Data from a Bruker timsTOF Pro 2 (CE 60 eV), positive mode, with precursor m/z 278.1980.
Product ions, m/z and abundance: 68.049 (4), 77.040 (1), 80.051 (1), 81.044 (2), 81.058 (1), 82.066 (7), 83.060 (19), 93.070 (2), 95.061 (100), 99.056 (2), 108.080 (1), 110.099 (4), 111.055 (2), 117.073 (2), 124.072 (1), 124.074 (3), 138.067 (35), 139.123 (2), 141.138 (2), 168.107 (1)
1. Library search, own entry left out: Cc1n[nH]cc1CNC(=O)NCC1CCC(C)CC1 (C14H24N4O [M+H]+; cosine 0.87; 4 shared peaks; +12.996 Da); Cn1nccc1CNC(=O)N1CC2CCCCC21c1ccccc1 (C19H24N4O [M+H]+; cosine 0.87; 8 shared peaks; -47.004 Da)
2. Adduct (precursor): [M+H]+
3. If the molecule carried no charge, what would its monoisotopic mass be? 277.1903
4. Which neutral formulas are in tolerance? C14H23N5O (+1.7 ppm), C11H24FN5O2 (-2.5 ppm), C12H28N3O2P (-4.3 ppm), C13H27NO5 (+6.5 ppm); 6 CHNOPSFCl formulas within 10 ppm
5. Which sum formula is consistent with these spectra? C14H23N5O
6. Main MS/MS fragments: 138.067 C6H8N3O+; 95.061 C5H7N2+; 83.060 C4H7N2+; 82.066 C5H8N+; 68.049 C4H6N+
7. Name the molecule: (4aS,7aS)-6-methyl-N-[(1-methyl-1H-imidazol-5-yl)methyl]-octahydro-1H-pyrrolo[3,4-b]pyridine-1-carboxamide
8. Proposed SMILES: CN1CC2CCCN(C(=O)NCc3cncn3C)C2C1
